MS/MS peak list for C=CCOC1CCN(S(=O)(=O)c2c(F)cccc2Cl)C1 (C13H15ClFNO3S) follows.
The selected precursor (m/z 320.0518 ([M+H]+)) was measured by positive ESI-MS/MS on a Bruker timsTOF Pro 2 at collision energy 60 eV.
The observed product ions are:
strong (>30%): 128.9909 [C6H3ClF+] 116.9910 108.9847
medium (5-30%): 156.9971 [C6H5O3S+] 144.9862 126.0921 [C7H12NO+] 112.0761 [C6H10NO+] 110.0974 [C7H12N+] 108.0816 100.0765 [C5H10NO+] 94.0658 94.0215 [C6H3F+] 93.0140 [C6H2F+] 82.0651 [C5H8N+] 74.0154 [C6H2+] 68.0496 [C4H6N+]
Ion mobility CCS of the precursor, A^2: 161.4
